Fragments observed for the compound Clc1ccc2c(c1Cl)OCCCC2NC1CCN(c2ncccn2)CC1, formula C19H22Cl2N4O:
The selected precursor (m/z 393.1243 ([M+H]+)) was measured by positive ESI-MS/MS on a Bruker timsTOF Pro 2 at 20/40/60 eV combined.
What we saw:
mz: 215.003, y: 100, id: C10H9Cl2O+
mz: 180.035, y: 49
mz: 145.065, y: 37, id: C10H9O+
mz: 162.103, y: 21, id: C9H12N3+
mz: 179.130, y: 20, id: C9H15N4+
mz: 179.027, y: 19, id: C10H8ClO+
mz: 158.977, y: 15, id: C7H5Cl2+
mz: 174.972, y: 8, id: C7H5Cl2O+
Ion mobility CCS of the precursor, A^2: 189.4
